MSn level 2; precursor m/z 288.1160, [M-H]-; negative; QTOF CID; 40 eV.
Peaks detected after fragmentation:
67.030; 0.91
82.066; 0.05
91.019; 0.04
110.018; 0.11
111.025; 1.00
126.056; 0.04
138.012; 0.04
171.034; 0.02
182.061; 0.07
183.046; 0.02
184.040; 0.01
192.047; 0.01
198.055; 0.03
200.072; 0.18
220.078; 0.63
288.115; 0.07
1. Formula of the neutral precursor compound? C15H16FN3O2
2. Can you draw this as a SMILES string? O=C(c1c(O)cccc1F)N1CCCC(n2cccn2)C1
3. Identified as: 3-fluoro-2-[3-(1H-pyrazol-1-yl)piperidine-1-carbonyl]phenol
